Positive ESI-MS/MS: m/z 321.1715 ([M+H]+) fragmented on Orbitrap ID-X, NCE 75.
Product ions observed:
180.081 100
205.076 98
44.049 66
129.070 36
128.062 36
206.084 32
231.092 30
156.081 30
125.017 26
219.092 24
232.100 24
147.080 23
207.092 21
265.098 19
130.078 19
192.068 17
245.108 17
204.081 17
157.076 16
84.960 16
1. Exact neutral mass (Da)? 320.1637
2. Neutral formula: C19H20N4O
3. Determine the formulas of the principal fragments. 232.100 C16H12N2+, 231.092 C16H11N2+, 219.092 C15H11N2+, 206.084 C14H10N2+, 205.076 C14H9N2+, 129.070 C10H9+, 128.062 C10H8+, 44.049 C2H6N+
4. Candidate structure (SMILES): NC(=O)c1cccc2cn(-c3ccc(C4CCCNC4)cc3)nc12
5. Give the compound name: Niraparib
